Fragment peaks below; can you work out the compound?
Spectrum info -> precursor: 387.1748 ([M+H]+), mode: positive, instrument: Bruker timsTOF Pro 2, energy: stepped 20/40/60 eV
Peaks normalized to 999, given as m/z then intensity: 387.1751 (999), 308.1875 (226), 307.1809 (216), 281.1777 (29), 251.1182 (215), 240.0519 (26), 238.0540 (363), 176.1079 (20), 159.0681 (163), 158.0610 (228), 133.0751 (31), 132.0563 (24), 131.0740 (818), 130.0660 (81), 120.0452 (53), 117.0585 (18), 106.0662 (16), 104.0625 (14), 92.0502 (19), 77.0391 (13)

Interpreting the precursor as [M+H]+ gives M = 387.1748 - 1.0073, i.e. 386.1675 Da.
Neutral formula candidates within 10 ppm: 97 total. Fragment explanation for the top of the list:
C18H27FN2O4S -0.1 ppm, 99%
C17H25F2N4O2P -2.1 ppm, 100%
C21H26N2O3S +2.9 ppm, 100%
C19H23FN6S -3.5 ppm, 100%
Tied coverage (C21H26N2O3S / C19H23FN6S). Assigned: C21H26N2O3S | +2.9 ppm | RDBE 10
Fragment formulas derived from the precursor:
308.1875 C20H24N2O+, loss of CH3O2S
307.1809 C20H23N2O+, loss of CH4O2S
238.0540 C11H12NO3S+, loss of C10H15N
158.0610 C10H8NO+, loss of C11H19NO2S
131.0740 C9H9N+, loss of C12H18NO3S
Fragmentation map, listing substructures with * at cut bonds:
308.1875 *N1CCCc2cc(C(=O)N(CCCC)c3ccccc3)ccc21
307.1809 *N1CCCc2cc(C(=O)N(CCCC)c3ccccc3)ccc21
238.0540 *C(=O)c1ccc2c(c1)CCCN2S(C)(=O)=O
158.0610 *C(=O)c1ccc2c(c1)CCCN2*
Everything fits CCCCN(C(=O)c1ccc2c(c1)CCCN2S(C)(=O)=O)c1ccccc1, a C21H26N2O3S molecule.
